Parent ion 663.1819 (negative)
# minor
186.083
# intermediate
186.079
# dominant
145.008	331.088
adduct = [2M-H]-
formula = C15H16N4O3S
smiles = CCc1cc(=O)c2cc(NS(=O)(=O)c3cn(C)cn3)ccc2[nH]1
instrument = Bruker timsTOF Pro 2
collision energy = stepped 20/40/60 eV
ccs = 233.4
